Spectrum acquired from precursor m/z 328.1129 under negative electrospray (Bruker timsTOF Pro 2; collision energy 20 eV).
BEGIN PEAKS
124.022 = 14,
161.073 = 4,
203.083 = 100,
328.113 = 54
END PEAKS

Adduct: [M-H]-
Which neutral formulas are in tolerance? C25H15N (-0.8 ppm), C17H19N3O2S (+1.2 ppm), C13H19N3O7 (-6.5 ppm); 54 CHNOPSFCl formulas within 10 ppm
Which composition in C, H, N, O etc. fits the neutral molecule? C17H19N3O2S
Product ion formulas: 203.083 C11H11N2O2-, 161.073 C9H9N2O-, 124.022 C6H6NS-
Output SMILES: CC(=O)Nc1c(C)ccc(NC(=O)c2cnc(C3CC3)s2)c1C
